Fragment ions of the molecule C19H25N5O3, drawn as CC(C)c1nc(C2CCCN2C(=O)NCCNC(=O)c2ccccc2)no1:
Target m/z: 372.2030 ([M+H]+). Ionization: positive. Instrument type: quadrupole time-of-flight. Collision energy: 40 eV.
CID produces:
tall: [105.034, 70.066]
medium: [77.039, 182.129, 148.076]
short: [165.103, 138.067, 208.108]
Collision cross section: 195.2
